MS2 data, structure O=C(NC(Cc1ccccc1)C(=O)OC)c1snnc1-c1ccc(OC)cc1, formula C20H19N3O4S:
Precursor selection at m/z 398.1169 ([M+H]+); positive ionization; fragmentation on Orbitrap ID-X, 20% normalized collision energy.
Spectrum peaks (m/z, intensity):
strong (>30%): 193.0430 [C9H9N2OS+] 398.1166 [C20H20N3O4S+]
medium (5-30%): 146.0600 [C9H8NO+] 165.0368 178.0863 [C10H12NO2+] 206.0812 [C11H12NO3+] 338.0954 [C18H16N3O2S+]
weak (<5%): 121.0648 [C8H9O+] 370.1103
